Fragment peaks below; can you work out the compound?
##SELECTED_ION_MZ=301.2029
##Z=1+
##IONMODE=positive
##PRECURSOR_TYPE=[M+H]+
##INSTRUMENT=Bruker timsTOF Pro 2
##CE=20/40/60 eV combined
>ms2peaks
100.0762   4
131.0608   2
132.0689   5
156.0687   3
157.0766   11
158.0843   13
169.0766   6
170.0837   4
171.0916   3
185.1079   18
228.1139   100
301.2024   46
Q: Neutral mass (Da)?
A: 300.1950
Q: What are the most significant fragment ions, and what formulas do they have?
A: 228.1139 C13H14N3O+; 185.1079 C12H13N2+; 169.0766 C11H9N2+; 158.0843 C10H10N2+; 157.0766 C10H9N2+
Q: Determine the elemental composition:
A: C17H24N4O
Q: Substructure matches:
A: urea; benzene ring; piperidine; imidazole
Q: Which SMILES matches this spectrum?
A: CC(C)N(C)C(=O)N1CCC(c2nc3ccccc3[nH]2)CC1
Q: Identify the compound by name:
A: 4-(1H-1,3-benzodiazol-2-yl)-N-methyl-N-(propan-2-yl)piperidine-1-carboxamide
